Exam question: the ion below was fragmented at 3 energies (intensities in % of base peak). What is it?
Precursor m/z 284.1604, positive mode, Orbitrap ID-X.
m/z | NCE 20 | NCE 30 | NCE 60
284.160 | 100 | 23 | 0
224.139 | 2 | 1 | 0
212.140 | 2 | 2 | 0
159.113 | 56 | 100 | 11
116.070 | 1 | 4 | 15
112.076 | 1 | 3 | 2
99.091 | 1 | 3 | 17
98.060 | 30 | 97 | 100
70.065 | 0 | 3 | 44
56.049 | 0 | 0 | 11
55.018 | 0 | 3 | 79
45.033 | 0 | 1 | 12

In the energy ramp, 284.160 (C13H22N3O4+) starts as the base peak and 98.060 (C5H8NO+) ends as it.
1. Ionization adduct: [M+H]+
2. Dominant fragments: 159.113 C7H15N2O2+, 116.070 C5H10NO2+, 99.091 C5H11N2+, 98.060 C5H8NO+, 70.065 C4H8N+, 56.049 C3H6N+, 55.018 C3H3O+, 45.033 C2H5O+
3. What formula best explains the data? C13H21N3O4
4. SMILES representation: COCC(=O)N1CCN(C(=O)C2CCCC(=O)N2)CC1
